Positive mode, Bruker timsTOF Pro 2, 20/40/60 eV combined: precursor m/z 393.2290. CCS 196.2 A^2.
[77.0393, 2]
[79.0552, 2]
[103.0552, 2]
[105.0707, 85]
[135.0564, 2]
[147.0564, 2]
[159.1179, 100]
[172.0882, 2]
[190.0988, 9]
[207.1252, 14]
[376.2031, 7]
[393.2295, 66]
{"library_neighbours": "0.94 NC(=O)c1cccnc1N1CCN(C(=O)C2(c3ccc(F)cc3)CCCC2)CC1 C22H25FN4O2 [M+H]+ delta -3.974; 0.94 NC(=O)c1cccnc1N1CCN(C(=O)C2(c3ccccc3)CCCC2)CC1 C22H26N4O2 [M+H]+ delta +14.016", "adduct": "[M+H]+", "formula": "C23H28N4O2", "fragments": "376.2031 C23H26N3O2+; 207.1252 C10H15N4O+; 190.0988 C10H12N3O+; 159.1179 C12H15+; 105.0707 C8H9+", "neutral_losses": "H3N (ammonia) to 376.2031", "smiles": "Cc1cccc(C2(C(=O)N3CCN(c4ncccc4C(N)=O)CC3)CCCC2)c1"}
